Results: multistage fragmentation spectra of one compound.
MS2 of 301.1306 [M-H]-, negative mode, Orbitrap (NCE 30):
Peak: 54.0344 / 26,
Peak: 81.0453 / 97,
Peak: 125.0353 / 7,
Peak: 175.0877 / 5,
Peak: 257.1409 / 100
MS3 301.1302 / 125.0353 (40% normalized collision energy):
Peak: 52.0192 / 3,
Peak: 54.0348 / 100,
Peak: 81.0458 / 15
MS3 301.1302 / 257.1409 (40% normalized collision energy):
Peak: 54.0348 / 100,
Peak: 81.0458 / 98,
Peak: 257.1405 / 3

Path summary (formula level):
C15H17N4O3-, minus C10H12N2O gives C5H5N2O2-
C15H17N4O3-, minus CO2 gives C14H17N4O-
Q: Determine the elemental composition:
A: C15H18N4O3
Q: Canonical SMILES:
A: c1(N(C)C)cccc(NC(=O)c2c(C(=O)O)cnn2C)c1C
